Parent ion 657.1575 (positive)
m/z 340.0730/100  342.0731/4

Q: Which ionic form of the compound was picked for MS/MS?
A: [2M+Na]+
Q: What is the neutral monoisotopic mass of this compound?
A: 317.0834
Q: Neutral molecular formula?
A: C15H15N3O3S
Q: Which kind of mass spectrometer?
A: Bruker timsTOF Pro 2
Q: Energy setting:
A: 40 eV
Q: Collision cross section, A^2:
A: 244.5
